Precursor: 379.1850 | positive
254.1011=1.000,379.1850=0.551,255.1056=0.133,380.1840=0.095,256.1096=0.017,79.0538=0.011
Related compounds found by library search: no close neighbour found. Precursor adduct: [M+Na]+. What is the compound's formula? C18H24N6O2. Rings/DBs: 10. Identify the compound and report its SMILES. C1CCC(NC(=O)N2CCN(C(=O)c3cnn4cccnc34)CC2)CC1. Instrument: Bruker timsTOF Pro 2. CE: 40 eV. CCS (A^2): 181.4.
